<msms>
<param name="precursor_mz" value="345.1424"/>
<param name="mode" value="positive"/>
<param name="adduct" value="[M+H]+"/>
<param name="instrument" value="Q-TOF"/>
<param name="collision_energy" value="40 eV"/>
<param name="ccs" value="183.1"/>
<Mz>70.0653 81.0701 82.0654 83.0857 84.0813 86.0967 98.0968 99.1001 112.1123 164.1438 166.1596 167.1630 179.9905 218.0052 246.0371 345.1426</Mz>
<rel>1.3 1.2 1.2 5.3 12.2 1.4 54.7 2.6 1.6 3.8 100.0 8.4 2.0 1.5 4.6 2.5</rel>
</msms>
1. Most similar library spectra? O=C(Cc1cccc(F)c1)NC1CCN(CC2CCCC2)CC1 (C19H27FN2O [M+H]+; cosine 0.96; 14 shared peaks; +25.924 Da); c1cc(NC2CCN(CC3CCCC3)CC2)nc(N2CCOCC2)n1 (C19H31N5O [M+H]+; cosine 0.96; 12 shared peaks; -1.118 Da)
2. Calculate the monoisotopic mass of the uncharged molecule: 344.1341
3. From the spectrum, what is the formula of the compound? C14H24N4O2S2
4. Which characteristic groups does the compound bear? tertiary amine, sulfonamide, piperidine, thiazole
5. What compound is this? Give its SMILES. NS(=O)(=O)c1cnc(NC2CCN(CC3CCCC3)CC2)s1
